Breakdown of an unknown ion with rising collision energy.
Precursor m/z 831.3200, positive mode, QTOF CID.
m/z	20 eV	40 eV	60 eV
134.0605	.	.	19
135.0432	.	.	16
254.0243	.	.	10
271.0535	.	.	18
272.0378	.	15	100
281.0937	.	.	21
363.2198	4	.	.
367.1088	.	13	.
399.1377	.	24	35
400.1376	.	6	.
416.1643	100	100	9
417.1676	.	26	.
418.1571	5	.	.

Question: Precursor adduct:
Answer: [2M+H]+
Question: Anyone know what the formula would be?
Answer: C21H25N3O4S
Question: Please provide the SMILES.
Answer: COCC1(CO)CCN(C(=O)c2cccnc2SCc2ccc(C(N)=O)cc2)C1
Question: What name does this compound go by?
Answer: 4-[({3-[3-(hydroxymethyl)-3-(methoxymethyl)pyrrolidine-1-carbonyl]pyridin-2-yl}sulfanyl)methyl]benzamide
